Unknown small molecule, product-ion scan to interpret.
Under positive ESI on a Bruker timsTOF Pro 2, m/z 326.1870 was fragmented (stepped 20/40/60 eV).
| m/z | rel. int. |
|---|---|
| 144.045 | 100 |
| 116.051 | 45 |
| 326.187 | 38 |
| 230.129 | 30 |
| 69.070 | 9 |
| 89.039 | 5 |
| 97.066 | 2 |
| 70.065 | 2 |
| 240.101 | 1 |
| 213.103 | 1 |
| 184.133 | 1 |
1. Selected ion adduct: [M+H]+
2. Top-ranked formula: C19H23N3O2
3. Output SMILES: [nH]1ccc2cccc(C(=O)NC3CCN(C(=O)C4CCCC4)C3)c12
4. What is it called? N-(1-cyclopentanecarbonylpyrrolidin-3-yl)-1H-indole-7-carboxamide
